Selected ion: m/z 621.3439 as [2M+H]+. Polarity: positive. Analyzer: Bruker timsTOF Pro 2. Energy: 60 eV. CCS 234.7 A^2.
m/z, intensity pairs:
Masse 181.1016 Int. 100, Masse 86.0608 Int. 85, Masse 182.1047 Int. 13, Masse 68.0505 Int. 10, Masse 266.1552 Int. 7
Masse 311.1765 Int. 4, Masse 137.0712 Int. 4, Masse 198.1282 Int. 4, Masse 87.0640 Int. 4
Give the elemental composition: C19H22N2O2
Which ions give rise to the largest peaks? 311.1765 C19H23N2O2+, 266.1552 C18H20NO+, 198.1282 C14H16N+, 181.1016 C14H13+, 86.0608 C4H8NO+, 68.0505 C4H6N+
Structure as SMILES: Cc1cccc(-c2cccc(CNC(=O)C3CC(O)CN3)c2)c1
Proposed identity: (2R,4R)-4-hydroxy-N-({3'-methyl-[1,1'-biphenyl]-3-yl}methyl)pyrrolidine-2-carboxamide
